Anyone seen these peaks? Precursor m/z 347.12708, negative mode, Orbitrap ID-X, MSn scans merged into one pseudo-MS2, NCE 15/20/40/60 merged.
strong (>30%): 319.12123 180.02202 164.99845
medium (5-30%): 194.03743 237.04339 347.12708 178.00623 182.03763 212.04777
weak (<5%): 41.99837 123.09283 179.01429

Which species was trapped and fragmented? [M-H]-. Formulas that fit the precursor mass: C17H21ClN4O2 (-2.7 ppm), C10H26ClN4O5P (+4.1 ppm), C10H20N8O4S (+4.4 ppm); 44 CHNOPSFCl formulas within 5 ppm. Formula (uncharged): C17H21ClN4O2. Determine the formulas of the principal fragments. 41.99837 CNO-. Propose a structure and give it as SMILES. COc1cc(-c2cn(CC(=O)NC3CCCCC3)nn2)ccc1Cl.
